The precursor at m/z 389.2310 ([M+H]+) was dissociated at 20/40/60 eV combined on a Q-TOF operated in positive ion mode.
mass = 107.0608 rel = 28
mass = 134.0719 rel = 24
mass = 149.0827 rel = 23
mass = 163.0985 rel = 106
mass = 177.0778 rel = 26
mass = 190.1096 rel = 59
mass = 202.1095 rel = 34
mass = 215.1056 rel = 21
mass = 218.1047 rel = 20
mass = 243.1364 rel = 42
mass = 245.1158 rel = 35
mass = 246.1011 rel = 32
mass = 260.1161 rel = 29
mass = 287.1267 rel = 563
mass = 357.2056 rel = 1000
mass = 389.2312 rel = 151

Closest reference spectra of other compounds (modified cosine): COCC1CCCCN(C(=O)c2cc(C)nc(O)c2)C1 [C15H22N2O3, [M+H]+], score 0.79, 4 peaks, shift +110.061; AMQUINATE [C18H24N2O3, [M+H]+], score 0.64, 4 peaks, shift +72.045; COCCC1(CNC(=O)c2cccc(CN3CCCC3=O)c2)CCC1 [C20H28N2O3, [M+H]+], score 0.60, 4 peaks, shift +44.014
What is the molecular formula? C19H28N6O3
Interpreted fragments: 357.2056 C18H25N6O2+, 287.1267 C13H15N6O2+, 245.1158 C11H13N6O+, 243.1364 C12H15N6+
Structure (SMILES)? COCCn1c(=O)c2c(nc(-n3nc(C)cc3C)n2CCC(C)C)n(C)c1=O
